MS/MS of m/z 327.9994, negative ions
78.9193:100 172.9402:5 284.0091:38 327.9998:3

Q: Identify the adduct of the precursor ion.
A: [M-H]-
Q: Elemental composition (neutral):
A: C13H13BrFNO3
Q: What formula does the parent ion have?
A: C13H12BrFNO3-
Q: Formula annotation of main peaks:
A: 284.0091 C12H12BrFNO-; 172.9402 C6H3BrF-; 78.9193 Br-
Q: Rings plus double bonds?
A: 7
Q: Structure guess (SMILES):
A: c1cc(Br)cc(CN(C)C(=O)C2(C(=O)O)CC2)c1F
Q: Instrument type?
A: Bruker timsTOF Pro 2
Q: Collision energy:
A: 20/40/60 eV combined
Q: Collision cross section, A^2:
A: 232.2
